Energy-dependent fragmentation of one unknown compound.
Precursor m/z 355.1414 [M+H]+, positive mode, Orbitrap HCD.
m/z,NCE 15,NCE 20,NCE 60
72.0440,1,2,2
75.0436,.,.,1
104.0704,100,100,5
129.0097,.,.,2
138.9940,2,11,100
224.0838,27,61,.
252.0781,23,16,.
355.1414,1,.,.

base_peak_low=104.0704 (C4H10NO2+); base_peak_high=138.9940 (C7H4ClO+)
Formula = C17H23ClN2O4
Smiles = CC(C)CC(NC(=O)c1ccc(Cl)cc1)C(=O)NCCC(=O)OC
